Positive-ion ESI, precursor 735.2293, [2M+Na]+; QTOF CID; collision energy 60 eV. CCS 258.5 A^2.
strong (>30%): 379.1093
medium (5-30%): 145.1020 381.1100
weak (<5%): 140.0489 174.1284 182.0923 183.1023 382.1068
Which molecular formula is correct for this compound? C19H20N2O3S. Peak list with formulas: 145.1020 C11H13+. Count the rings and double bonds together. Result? 11. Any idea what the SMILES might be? Cc1cccc(C2CCCN2S(=O)(=O)Cc2noc3ccccc23)c1.
